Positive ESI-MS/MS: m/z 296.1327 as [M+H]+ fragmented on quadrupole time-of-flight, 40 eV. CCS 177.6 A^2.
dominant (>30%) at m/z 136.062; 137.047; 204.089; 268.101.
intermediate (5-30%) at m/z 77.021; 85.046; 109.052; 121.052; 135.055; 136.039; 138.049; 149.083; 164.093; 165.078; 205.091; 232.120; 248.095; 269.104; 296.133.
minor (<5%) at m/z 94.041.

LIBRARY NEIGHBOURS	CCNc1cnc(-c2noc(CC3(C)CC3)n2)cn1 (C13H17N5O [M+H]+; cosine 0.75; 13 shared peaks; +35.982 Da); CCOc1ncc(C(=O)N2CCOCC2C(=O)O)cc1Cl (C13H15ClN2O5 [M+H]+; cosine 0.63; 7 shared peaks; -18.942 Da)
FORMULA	C13H15F2N5O
PRECURSOR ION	C13H16F2N5O+
SMILES	CCNc1cnc(-c2noc(CC3CC(F)(F)C3)n2)cn1
NAME	5-{5-[(3,3-difluorocyclobutyl)methyl]-1,2,4-oxadiazol-3-yl}-N-ethylpyrazin-2-amine
